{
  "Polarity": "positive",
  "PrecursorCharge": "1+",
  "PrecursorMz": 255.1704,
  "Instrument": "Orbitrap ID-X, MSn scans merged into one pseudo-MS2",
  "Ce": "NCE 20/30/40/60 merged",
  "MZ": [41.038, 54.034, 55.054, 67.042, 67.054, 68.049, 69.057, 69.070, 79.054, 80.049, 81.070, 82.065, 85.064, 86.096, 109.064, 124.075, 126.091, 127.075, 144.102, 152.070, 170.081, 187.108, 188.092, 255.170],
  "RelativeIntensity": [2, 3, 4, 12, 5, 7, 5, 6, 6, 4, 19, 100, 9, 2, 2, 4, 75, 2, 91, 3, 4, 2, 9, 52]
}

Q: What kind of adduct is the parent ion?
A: [M+H]+
Q: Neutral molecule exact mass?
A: 254.1630
Q: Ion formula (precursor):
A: C13H23N2O3+
Q: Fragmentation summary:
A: 144.102 C7H14NO2+; 126.091 C7H12NO+; 82.065 C5H8N+; 81.070 C6H9+; 67.042 C4H5N+
Q: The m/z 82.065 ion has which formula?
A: C5H8N+
Q: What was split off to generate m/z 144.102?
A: C6H9NO
Q: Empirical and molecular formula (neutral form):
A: C13H22N2O3
Q: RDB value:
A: 4
Q: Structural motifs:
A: carboxylic acid, urea, pyrrolidine
Q: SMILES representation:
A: O=C(O)CCC1CCN(C(=O)NC2CCCC2)C1
